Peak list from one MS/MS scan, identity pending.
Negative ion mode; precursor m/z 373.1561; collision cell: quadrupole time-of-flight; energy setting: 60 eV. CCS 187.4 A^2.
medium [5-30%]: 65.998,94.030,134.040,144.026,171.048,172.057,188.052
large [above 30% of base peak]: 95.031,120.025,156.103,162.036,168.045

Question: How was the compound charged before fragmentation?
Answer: [M-H]-
Question: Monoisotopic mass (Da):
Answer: 374.1642
Question: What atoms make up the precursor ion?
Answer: C20H22FN2O4-
Question: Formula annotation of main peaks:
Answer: 172.057 C11H7FN-; 168.045 C11H6NO-; 162.036 C9H5FNO-; 156.103 C8H14NO2-; 95.031 C6H4F-
Question: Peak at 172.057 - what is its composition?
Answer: C11H7FN-
Question: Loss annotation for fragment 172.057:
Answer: C9H15NO4
Question: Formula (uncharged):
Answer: C20H23FN2O4
Question: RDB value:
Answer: 10
Question: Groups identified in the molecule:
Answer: carboxylic acid, amide, benzene ring, piperidine, aryl fluoride
Question: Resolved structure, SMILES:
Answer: O=C(O)CCC1CCCN(C(=O)CCc2ncc(-c3ccc(F)cc3)o2)C1
